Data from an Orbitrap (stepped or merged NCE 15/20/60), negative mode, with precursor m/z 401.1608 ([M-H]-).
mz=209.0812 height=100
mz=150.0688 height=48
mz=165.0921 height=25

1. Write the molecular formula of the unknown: C22H26O7
2. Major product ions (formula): 209.0812 C11H13O4-; 165.0921 C10H13O2-; 150.0688 C9H10O2-
3. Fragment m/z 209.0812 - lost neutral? C11H12O3
4. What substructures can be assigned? carboxylic acid; ester; phenol; methoxy; benzene ring
5. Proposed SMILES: COc1c(C)c(O)c(C)c(C)c1C(=O)Oc1c(C)c(C)c(C(=O)O)c(OC)c1C
